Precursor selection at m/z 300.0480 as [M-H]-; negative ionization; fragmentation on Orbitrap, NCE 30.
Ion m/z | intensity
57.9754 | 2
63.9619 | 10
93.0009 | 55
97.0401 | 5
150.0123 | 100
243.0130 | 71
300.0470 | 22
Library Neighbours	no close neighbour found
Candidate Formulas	C10H17ClFNO4S (+0.6 ppm), C11H15N3O3S2 (-0.7 ppm), C16H9F2NO3 (+0.8 ppm); 26 CHNOPSFCl formulas within 5 ppm
Formula	C11H15N3O3S2
Fragments	243.0130 C8H9N3O2S2-; 97.0401 C4H5N2O-; 93.0009 C2H5O2S-; 63.9619 O2S-
Rdbe	6
Groups	sulfonamide; thiophene
Smiles	CCc1nnc(-c2cc(NS(=O)(=O)CC)c(C)s2)o1
Name	N-[5-(5-ETHYL-1,3,4-OXADIAZOL-2-YL)-2-METHYLTHIOPHEN-3-YL]ETHANE-1-SULFONAMIDE
